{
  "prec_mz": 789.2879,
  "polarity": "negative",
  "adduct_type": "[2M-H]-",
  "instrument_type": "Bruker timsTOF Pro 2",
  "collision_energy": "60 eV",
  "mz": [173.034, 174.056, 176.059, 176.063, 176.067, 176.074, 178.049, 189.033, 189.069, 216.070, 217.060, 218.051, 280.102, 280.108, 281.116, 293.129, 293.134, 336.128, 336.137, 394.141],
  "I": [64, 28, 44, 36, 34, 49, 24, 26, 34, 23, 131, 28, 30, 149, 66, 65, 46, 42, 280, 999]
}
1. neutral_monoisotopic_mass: 395.1481
2. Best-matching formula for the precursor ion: C42H41N6O10-
3. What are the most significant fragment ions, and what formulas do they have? 394.141 C21H20N3O5-, 280.108 C16H14N3O2-, 217.060 C11H9N2O3-
4. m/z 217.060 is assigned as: C11H9N2O3-
5. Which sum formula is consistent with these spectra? C21H21N3O5
6. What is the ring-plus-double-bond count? 13
7. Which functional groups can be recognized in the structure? amide; lactam; benzene ring
8. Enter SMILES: CC1Oc2ccc(NC(=O)COc3cccc(N4CCCC4=O)c3)cc2NC1=O
